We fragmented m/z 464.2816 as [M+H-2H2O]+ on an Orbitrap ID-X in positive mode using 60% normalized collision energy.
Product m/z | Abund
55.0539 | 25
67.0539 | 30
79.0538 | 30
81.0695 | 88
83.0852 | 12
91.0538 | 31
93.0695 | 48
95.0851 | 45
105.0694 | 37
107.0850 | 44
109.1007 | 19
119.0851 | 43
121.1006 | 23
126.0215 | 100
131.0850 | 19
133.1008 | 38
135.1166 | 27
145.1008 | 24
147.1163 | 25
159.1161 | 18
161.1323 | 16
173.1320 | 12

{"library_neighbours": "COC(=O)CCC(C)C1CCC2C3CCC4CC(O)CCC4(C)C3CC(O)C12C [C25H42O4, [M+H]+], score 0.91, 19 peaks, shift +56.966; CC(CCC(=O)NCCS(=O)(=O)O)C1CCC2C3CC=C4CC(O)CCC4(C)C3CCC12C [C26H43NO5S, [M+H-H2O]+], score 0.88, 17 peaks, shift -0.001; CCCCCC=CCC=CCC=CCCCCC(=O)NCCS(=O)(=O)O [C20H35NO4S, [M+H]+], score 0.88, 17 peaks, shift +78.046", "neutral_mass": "499.2968", "formula": "C26H45NO6S", "rdbe": "5", "np_class": "Terpenoids > Steroids > Cholane steroids", "name": "Taurodeoxycholic acid", "smiles": "CC(CCC(=O)NCCS(=O)(=O)O)C1CCC2C3CCC4CC(O)CCC4(C)C3CC(O)C12C", "reported_from": "Homo sapiens"}
